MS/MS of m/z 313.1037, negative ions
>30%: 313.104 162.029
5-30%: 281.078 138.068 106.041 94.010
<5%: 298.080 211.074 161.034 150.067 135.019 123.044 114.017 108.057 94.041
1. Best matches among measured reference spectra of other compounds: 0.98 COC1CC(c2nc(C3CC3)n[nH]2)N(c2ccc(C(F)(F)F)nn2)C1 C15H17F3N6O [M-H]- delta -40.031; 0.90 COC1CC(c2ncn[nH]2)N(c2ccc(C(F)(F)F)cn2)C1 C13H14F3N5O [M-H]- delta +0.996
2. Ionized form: [M-H]-
3. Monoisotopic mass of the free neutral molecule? 314.1103
4. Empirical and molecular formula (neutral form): C12H13F3N6O
5. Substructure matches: methoxy, pyrrolidine, trifluoromethyl
6. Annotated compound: 3-[(2S,4R)-4-methoxy-2-(1H-1,2,4-triazol-5-yl)pyrrolidin-1-yl]-6-(trifluoromethyl)pyridazine
7. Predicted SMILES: COC1CC(c2ncn[nH]2)N(c2ccc(C(F)(F)F)nn2)C1
8. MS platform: Bruker timsTOF Pro 2
9. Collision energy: 20/40/60 eV combined
10. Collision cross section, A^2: 168.1
